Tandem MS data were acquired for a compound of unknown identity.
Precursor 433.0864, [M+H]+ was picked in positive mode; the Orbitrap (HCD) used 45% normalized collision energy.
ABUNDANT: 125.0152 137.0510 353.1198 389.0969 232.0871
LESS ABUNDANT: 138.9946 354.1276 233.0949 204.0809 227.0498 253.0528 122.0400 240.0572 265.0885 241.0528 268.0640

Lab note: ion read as [M+H]+, so M = 433.0864 - 1.0073 = 432.0791 Da.
Accurate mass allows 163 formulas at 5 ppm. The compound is C23H14ClFN4O2 (+0.4 ppm, 18 rings plus double bonds).
Interpretation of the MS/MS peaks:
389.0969 C22H15ClFN4+, loss of CO2
354.1276 C22H15FN4+, loss of CClO2
353.1198 C22H14FN4+, loss of CHClO2
265.0885 C15H10FN4+, loss of C8H5ClO2
138.9946 C7H4ClO+, loss of C16H11FN4O
125.0152 C7H6Cl+, loss of C16H9FN4O2; chlorobenzyl
Which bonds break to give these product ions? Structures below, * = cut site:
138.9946 *C(=O)c1cccc(Cl)c1
In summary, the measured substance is O=C(Cn1c(=O)n2nc(-c3cccc(F)c3)nc2c2ccccc21)c1cccc(Cl)c1, of composition C23H14ClFN4O2.
